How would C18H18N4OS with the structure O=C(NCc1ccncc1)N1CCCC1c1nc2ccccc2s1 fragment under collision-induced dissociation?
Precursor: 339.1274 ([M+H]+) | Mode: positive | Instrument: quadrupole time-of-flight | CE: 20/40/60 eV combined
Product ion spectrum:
BEGIN PEAKS
- 339.1276 = 21
- 231.0591 = 30
- 205.0799 = 71
- 188.0533 = 21
- 136.0221 = 100
- 135.0559 = 45
- 93.0577 = 16
- 70.0652 = 45
END PEAKS
